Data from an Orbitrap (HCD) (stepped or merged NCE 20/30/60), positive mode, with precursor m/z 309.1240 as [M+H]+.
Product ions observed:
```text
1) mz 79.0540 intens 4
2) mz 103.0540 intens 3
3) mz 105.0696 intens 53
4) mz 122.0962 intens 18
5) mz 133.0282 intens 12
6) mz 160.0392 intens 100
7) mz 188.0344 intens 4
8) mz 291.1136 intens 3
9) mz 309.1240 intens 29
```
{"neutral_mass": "308.1161", "precursor_ion": "C18H17N2O3+", "fragments": "291.1136 C18H15N2O2+; 188.0344 C10H6NO3+; 160.0392 C9H6NO2+; 133.0282 C8H5O2+; 122.0962 C8H12N+; 105.0696 C8H9+; 79.0540 C6H7+", "neutral_losses": "H2O (water) to 291.1136", "formula": "C18H16N2O3", "rdbe": "12", "groups": "amide; imide; benzene ring", "smiles": "O=C(CN1C(=O)c2ccccc2C1=O)NCCc1ccccc1"}
